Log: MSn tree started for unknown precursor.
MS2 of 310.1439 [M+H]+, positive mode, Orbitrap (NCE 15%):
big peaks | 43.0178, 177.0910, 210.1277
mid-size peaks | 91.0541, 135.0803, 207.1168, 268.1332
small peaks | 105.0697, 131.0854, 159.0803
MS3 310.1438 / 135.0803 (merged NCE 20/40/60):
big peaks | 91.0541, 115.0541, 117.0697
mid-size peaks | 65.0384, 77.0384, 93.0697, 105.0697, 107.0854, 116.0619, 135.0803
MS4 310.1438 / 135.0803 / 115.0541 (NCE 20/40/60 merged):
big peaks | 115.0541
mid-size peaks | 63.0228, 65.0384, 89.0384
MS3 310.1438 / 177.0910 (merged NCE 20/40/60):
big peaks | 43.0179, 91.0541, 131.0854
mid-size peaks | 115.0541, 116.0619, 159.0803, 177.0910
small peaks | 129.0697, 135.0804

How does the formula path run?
C19H20NO3+, minus C10H9NO2 gives C9H11O+, minus H4O gives C9H7+
C19H20NO3+, minus C8H7NO gives C11H13O2+
{"formula": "C19H19NO3", "smiles": "CC(=O)OC1C(=O)N(Cc2ccccc2)C1c1ccc(C)cc1"}
